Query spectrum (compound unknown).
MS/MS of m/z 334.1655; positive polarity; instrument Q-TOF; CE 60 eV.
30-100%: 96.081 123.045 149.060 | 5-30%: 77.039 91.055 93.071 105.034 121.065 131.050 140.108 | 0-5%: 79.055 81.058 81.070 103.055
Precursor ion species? [M+H]+. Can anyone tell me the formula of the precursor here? C18H24NO5+. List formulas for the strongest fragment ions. 149.060 C9H9O2+; 140.108 C8H14NO+; 123.045 C7H7O2+; 121.065 C8H9O+; 105.034 C7H5O+; 96.081 C6H10N+; 91.055 C7H7+; 77.039 C6H5+. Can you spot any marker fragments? 91.055 = benzyl/tropylium, 77.039 = phenyl. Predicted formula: C18H23NO5. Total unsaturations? 8. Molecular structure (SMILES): O=C(O)CCC1CCCN(C(=O)Cc2ccc3c(c2)OCCO3)C1.
